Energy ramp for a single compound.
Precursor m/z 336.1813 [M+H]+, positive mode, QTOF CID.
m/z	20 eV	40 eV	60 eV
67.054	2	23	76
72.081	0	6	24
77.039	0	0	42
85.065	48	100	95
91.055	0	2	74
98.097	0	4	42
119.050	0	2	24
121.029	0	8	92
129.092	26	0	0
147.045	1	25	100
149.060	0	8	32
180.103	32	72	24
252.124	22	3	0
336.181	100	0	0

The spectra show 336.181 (C18H26NO5+) as the strongest signal at low energy, with 147.045 (C9H7O2+) taking its place at high energy.
FRAGMENTS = 252.124 C13H18NO4+; 180.103 C10H14NO2+; 149.060 C9H9O2+; 147.045 C9H7O2+; 129.092 C7H13O2+; 121.029 C7H5O2+; 119.050 C8H7O+; 98.097 C6H12N+
FORMULA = C18H25NO5
SMILES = CC(OCC1CCCO1)C(=O)N(C)CC1COc2ccccc2O1
